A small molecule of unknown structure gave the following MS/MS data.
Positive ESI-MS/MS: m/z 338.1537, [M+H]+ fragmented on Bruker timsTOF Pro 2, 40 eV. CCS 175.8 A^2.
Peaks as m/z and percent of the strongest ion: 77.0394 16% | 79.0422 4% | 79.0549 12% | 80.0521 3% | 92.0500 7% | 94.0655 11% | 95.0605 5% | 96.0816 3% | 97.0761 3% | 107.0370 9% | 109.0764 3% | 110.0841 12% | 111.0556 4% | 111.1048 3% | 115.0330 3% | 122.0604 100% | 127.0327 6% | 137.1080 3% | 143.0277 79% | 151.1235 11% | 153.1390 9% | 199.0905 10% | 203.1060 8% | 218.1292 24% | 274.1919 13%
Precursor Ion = C16H24N3O3S+
Fragments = 151.1235 C9H15N2+, 143.0277 C5H7N2OS+, 122.0604 C7H8NO+, 110.0841 C6H10N2+, 77.0394 C6H5+
Formula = C16H23N3O3S
Rdbe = 7
Smiles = CCCCn1c(S(=O)(=O)Cc2cccc(OC)n2)nc(C)c1C
